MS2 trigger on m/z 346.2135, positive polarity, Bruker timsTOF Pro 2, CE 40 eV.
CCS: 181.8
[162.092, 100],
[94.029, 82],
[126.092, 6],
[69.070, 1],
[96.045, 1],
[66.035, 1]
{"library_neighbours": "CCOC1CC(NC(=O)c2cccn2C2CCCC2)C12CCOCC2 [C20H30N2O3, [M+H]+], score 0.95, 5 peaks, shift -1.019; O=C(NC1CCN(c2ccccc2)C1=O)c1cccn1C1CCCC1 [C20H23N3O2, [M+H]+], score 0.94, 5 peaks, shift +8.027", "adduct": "[M+H]+", "neutral_mass": "345.2052", "formula": "C19H27N3O3", "fragments": "162.092 C10H12NO+, 126.092 C7H12NO+, 94.029 C5H4NO+", "rdbe": "8", "name": "(3aR,7aR)-2-(1-cyclopentyl-1H-pyrrole-2-carbonyl)-N-methyl-octahydropyrano[3,4-c]pyrrole-7a-carboxamide", "smiles": "CNC(=O)C12CCOCC1CN(C(=O)c1cccn1C1CCCC1)C2"}
